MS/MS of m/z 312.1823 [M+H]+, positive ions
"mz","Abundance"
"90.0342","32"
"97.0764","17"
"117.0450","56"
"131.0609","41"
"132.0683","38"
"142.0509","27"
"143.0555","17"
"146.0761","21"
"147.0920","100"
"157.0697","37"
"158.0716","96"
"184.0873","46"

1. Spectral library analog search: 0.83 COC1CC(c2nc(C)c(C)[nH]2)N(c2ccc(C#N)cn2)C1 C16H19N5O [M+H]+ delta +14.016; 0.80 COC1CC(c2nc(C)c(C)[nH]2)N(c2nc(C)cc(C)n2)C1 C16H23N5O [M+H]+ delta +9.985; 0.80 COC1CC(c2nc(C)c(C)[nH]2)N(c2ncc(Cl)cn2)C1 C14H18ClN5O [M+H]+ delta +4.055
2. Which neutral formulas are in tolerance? C14H30FNOS2 (-0.8 ppm), C17H21N5O (+1.3 ppm), C16H25NO5 (+5.6 ppm); 21 CHNOPSFCl formulas within 10 ppm
3. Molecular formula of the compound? C17H21N5O
4. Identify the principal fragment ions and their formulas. 184.0873 C11H10N3+, 158.0716 C9H8N3+, 147.0920 C9H11N2+, 131.0609 C8H7N2+, 117.0450 C7H5N2+
5. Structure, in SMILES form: COC1CC(c2nc(C)c(C)[nH]2)N(c2ccc(C#N)c(C)n2)C1
6. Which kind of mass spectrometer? Bruker timsTOF Pro 2
7. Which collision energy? 60 eV
8. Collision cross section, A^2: 179.4
